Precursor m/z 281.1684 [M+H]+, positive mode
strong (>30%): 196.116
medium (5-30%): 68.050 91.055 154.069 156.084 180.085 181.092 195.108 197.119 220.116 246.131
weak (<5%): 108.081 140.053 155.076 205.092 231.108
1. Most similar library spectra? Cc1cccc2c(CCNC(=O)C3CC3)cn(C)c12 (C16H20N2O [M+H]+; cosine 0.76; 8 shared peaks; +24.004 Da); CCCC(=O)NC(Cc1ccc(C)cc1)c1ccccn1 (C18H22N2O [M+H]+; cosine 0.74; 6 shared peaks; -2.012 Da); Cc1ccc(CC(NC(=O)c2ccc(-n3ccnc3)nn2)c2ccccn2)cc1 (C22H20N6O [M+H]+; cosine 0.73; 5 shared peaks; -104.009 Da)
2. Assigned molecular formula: C15H24N2OS
3. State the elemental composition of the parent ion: C15H25N2OS+
4. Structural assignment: CC(C)(C)c1csc(CC2(O)CC3CCC(C2)N3)n1
5. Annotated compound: 3-[(4-tert-butyl-1,3-thiazol-2-yl)methyl]-8-azabicyclo[3.2.1]octan-3-ol
6. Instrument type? Bruker timsTOF Pro 2
7. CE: 40 eV
8. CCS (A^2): 165.2
